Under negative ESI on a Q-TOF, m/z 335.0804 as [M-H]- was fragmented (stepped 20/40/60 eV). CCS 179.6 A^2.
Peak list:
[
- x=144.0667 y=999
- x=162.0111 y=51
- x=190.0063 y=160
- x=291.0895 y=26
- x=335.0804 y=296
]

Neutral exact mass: 336.0877
Give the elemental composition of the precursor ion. C16H16ClN2O4-
Which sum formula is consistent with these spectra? C16H17ClN2O4
Total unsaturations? 9
Assigned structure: C1(NC(=O)Cc2c[nH]c3ccc(Cl)cc23)(C(=O)O)CCOCC1
